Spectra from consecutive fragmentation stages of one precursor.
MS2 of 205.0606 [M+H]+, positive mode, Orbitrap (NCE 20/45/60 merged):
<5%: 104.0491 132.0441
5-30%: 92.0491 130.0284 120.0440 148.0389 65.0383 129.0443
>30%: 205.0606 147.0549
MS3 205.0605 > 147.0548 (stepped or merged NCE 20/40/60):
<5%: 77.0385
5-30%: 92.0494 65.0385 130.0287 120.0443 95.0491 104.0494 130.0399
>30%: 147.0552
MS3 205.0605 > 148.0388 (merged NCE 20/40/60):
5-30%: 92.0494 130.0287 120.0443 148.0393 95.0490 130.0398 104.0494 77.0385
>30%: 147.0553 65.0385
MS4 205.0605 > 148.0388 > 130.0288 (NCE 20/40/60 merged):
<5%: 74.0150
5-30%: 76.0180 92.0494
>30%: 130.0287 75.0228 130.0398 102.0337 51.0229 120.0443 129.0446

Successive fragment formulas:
C10H9N2O3+ -(C2H2O2)-> C8H7N2O+
C10H9N2O3+ -(C2H3NO)-> C8H6NO2+ -(H2O)-> C8H4NO+
Formula: C10H8N2O3. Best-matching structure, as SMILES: O=C(O)Cn1cnc2ccccc2c1=O.
